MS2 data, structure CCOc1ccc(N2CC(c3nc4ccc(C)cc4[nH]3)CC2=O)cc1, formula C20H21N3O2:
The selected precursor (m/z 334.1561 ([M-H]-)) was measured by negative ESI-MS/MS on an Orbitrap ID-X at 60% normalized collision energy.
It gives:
* 120.0448 61%
* 131.0607 2%
* 155.0607 3%
* 156.0685 7%
* 157.0762 100%
* 159.0555 3%
* 184.0632 18%
* 185.0710 28%
